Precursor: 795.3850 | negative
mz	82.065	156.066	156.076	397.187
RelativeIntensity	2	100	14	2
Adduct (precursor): [2M-H]-. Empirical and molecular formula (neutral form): C21H26N4O4. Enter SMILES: C1N(C(=O)NCc2cn(-c3ccccc3)nc2C(C)C)CC2COCC12C(=O)O. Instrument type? Bruker timsTOF Pro 2. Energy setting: 60 eV. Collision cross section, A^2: 273.6.
